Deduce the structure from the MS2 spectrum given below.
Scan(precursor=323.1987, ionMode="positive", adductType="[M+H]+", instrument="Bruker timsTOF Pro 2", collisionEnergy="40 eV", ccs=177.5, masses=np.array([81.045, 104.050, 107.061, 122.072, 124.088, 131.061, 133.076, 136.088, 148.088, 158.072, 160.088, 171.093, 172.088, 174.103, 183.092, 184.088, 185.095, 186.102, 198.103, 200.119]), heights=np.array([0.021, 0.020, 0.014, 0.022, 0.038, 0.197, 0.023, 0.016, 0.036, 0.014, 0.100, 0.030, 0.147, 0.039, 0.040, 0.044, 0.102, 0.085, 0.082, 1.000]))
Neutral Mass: 322.1906
Precursor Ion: C18H23N6+
Fragments: 200.119 C12H14N3+, 185.095 C11H11N3+, 172.088 C10H10N3+, 160.088 C9H10N3+, 131.061 C8H7N2+
Formula: C18H22N6
Rdbe: 11
Groups: tertiary amine, aniline nitrogen, nitrile, pyridine, pyrrolidine, pyrimidine
Smiles: Cc1cc(N2CCC(N(C)Cc3ncccn3)C2)c(C#N)c(C)n1
